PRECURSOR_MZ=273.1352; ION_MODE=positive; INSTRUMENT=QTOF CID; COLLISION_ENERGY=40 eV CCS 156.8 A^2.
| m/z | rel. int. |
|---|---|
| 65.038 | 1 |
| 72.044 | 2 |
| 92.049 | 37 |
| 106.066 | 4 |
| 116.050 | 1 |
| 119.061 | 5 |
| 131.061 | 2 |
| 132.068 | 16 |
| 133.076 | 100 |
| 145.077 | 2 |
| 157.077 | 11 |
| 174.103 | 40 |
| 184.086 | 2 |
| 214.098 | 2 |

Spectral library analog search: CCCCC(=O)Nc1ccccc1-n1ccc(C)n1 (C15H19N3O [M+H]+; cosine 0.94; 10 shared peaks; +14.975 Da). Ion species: [M+H]+. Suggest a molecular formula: C14H16N4O2. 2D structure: CC(=O)NCC(=O)Nc1ccccc1-n1nccc1C.
